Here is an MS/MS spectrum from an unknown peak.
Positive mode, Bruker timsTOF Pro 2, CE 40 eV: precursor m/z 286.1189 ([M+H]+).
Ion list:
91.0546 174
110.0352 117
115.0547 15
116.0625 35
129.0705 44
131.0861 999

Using [M+H]+, the arithmetic 286.1189 - 1.0073 gives 285.1116 Da for M.
Accurate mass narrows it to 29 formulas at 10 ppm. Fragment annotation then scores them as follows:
C15H15N3O3 +1.0 ppm, 100%
C12H16FN3O4 -3.0 ppm, 100%
C13H12FN7 -7.7 ppm, 100%
C15H15F4N -8.6 ppm, 100%
C15H15N3O3 or C13H12FN7? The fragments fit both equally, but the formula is C15H15N3O3 (+1.0 ppm, RDBE 10).
Subformula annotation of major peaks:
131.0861 C10H11+, loss of C5H5N3O3
129.0705 C10H9+, loss of C5H7N3O3
116.0625 C9H8+, loss of C6H8N3O3
110.0352 C4H4N3O+, loss of C11H12O2
91.0546 C7H7+, loss of C8H9N3O3; benzyl/tropylium
So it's O=C(O)c1n[nH]cc1NC(=O)C1CCCc2ccccc21, which fits C15H15N3O3.
